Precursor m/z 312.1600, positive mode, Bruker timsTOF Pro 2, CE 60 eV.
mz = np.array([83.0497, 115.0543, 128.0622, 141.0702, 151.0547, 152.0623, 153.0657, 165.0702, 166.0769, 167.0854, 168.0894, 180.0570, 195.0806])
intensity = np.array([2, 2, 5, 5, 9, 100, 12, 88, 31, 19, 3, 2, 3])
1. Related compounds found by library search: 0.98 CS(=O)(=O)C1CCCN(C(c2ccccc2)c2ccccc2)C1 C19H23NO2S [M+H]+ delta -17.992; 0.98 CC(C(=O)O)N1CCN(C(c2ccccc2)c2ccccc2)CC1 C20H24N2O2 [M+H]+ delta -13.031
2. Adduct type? [M+H]+
3. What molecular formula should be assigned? C19H21NO3
4. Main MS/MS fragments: 167.0854 C13H11+; 165.0702 C13H9+; 152.0623 C12H8+
5. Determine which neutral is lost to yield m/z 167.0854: C6H11NO3
6. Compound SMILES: Cc1ccccc1-c1ccccc1C(=O)NC1CCOCC1O
7. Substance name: rac-N-[(3R,4S)-3-hydroxyoxan-4-yl]-2'-methyl-[1,1'-biphenyl]-2-carboxamide
